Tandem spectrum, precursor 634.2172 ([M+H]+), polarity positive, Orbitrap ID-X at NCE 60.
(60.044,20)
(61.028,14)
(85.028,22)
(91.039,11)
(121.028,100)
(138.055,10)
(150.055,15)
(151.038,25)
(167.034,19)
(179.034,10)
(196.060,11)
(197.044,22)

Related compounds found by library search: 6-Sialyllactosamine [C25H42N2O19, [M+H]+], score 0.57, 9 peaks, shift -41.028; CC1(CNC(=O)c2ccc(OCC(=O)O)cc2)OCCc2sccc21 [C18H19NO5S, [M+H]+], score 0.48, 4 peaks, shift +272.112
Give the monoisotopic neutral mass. 633.2116
Which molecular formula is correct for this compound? C23H39NO19
What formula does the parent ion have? C23H40NO19+
Major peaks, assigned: 197.044 C9H9O5+, 85.028 C4H5O2+, 60.044 C2H6NO+
Structure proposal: C(O)(C(O)CO)C1OC(OC2C(O)C(CO)OC(OC(C(O)CO)C(O)C(O)C=O)C2O)(C(=O)O)CC(O)C1NC(C)=O
Q: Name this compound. 3'-Sialyllactose
